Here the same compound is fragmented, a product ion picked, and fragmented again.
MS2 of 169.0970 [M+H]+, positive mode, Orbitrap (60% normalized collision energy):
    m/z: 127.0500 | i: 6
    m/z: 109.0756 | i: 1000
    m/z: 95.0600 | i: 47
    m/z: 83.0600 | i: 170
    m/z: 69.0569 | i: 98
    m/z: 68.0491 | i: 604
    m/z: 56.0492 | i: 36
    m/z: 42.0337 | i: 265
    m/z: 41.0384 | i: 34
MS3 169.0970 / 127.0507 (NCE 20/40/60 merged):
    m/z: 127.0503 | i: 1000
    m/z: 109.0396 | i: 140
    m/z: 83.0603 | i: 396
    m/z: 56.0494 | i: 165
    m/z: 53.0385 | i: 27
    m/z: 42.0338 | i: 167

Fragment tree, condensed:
C8H13N2O2+, minus C3H6 gives C5H7N2O2+
Formula	C8H12N2O2
Smiles	Cc1n[nH]c(C)c1CCC(=O)O
Name	3-(3,5-dimethyl-1H-pyrazol-4-yl)propanoic acid
